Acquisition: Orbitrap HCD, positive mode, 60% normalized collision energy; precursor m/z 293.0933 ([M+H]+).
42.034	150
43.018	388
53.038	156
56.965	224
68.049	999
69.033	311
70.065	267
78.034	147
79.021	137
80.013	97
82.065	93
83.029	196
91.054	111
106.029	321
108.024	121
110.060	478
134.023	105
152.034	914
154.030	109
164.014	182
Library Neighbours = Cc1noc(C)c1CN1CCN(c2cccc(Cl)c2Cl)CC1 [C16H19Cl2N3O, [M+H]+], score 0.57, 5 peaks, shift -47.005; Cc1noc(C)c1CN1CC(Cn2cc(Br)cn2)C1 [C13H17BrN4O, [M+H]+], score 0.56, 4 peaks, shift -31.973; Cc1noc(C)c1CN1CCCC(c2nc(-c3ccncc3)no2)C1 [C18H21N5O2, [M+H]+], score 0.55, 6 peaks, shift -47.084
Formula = C14H13FN2O4
Fragments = 110.060 C6H8NO+, 68.049 C4H6N+, 43.018 C2H3O+
Groups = carboxylic acid; amide; benzene ring; aryl fluoride
Smiles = Cc1noc(C)c1CC(=O)Nc1ccc(F)c(C(=O)O)c1
